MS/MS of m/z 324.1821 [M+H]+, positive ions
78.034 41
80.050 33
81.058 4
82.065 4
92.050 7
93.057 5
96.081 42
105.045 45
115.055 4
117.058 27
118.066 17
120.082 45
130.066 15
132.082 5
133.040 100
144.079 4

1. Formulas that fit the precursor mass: C18H21N5O (+0.7 ppm), C15H30FNOS2 (-1.4 ppm), C16H26N3O2P (-4.5 ppm), C17H26ClN3O (-5.0 ppm), C15H27F2NO2S (+5.5 ppm); 22 CHNOPSFCl formulas within 10 ppm
2. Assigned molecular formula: C18H21N5O
3. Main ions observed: 133.040 C7H5N2O+; 120.082 C8H10N+; 105.045 C6H5N2+
4. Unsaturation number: 11
5. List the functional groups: amide, tertiary amine, nitrile, pyridine, pyrrolidine
6. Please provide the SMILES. Cn1cc(C#N)cc1C(=O)NCC1CCN(C)C1c1cccnc1
7. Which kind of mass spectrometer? Bruker timsTOF Pro 2
8. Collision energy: 60 eV
9. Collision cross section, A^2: 185.2
